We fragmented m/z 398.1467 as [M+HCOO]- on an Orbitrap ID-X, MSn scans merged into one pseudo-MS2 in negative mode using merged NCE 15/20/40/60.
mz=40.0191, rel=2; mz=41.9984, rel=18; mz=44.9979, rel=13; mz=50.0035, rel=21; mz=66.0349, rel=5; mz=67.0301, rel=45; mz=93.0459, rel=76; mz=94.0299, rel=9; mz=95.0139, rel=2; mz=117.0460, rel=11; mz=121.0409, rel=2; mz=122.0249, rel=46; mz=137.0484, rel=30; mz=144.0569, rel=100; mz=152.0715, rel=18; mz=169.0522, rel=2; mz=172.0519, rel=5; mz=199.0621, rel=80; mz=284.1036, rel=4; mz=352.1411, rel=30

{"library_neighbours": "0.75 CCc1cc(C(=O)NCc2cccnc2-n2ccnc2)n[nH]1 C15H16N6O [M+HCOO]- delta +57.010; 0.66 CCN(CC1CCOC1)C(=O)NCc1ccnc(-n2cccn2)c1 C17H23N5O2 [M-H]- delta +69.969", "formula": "C18H19N5O3", "precursor_ion": "C19H20N5O5-", "fragments": "199.0621 C10H7N4O-; 144.0569 C8H6N3-; 67.0301 C3H3N2-", "diagnostic_ions": "41.9984 = cyanate", "smiles": "COc1ccc(OC)c(NC(=O)NCc2cccnc2-n2ccnc2)c1"}
